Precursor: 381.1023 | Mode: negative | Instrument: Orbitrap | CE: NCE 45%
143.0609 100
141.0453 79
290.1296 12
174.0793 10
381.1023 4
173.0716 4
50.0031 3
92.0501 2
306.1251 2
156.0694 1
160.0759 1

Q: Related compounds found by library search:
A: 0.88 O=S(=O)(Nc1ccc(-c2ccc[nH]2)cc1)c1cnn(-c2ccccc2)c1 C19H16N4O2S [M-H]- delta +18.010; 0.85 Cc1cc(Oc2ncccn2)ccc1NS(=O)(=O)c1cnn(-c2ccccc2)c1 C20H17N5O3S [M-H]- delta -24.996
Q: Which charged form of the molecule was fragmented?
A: [M-H]-
Q: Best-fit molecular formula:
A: C19H18N4O3S
Q: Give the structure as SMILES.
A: O=C1CCCc2cc(NS(=O)(=O)c3cnn(-c4ccccc4)c3)ccc2N1
